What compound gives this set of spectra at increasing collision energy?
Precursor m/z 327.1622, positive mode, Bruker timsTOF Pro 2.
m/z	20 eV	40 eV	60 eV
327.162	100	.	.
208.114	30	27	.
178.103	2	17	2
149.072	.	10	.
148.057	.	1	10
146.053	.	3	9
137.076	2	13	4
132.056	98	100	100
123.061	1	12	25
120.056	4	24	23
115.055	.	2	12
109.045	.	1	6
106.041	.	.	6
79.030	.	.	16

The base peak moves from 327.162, C18H20FN4O+, at the lowest energy to 132.056, C7H6N3+, at the highest.
{"adduct": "[M+H]+", "fragments": "208.114 C12H15FNO+; 178.103 C11H13FN+; 148.057 C9H7FN+; 137.076 C9H10F+; 132.056 C7H6N3+; 123.061 C8H8F+; 120.056 C6H6N3+; 115.055 C9H7+", "formula": "C18H19FN4O", "smiles": "Cc1cc(C2CN(Cc3cnc4cnccn34)CCO2)ccc1F"}
